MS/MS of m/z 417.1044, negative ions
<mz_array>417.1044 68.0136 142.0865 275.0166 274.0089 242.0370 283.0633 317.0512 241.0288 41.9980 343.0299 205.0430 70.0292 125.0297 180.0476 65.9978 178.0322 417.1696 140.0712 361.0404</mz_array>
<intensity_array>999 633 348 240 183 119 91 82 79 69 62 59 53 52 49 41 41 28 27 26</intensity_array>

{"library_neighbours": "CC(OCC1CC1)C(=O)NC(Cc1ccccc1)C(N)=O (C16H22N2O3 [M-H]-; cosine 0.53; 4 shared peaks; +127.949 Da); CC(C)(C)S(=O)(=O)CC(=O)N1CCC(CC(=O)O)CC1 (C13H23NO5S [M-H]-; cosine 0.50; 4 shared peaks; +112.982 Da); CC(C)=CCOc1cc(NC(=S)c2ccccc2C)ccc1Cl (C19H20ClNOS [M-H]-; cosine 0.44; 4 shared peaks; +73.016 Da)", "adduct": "[M-H]-", "candidate_formulas": "C21H23ClN2O3S (-0.3 ppm), C17H27ClF3O2PS (+1.6 ppm), C17H21F6O3P (-3.8 ppm), C18H23FO8S (+4.6 ppm), C11H24ClFN8O2S2 (-4.6 ppm); 118 CHNOPSFCl formulas within 5 ppm", "formula": "C21H23ClN2O3S", "fragments": "343.0299 C17H12ClN2O2S-, 317.0512 C16H14ClN2OS-, 274.0089 C14H9ClNOS-, 142.0865 C7H12NO2-, 125.0297 C6H7NS-, 70.0292 C3H4NO-, 68.0136 C3H2NO-, 41.9980 CNO-", "neutral_losses": "C5H8O2 (a Boc group, as isobutene + CO2) to 317.0512", "groups": "ester, lactam, benzene ring, thiophene, aryl chloride", "smiles": "Cc1sc2c(c1C)C(c1ccc(Cl)cc1)=NC(CC(=O)OC(C)(C)C)C(=O)N2", "instrument": "Orbitrap ID-X", "collision_energy": "NCE 20/45/60 merged"}
